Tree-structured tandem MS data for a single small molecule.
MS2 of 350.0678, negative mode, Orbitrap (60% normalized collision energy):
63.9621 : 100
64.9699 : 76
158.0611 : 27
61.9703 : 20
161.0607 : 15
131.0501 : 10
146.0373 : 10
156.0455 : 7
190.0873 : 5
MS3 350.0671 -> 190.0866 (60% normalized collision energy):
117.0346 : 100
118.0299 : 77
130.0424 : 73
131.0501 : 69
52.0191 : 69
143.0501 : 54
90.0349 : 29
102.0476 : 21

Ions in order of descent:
C14H15F3NO4S- -(C3H3F3O2S)-> C11H12NO2-
ADDUCT: [M-H]-
FORMULA: C14H16F3NO4S
SMILES: COC(CNS(=O)(=O)CCC(F)(F)F)c1cc2ccccc2o1
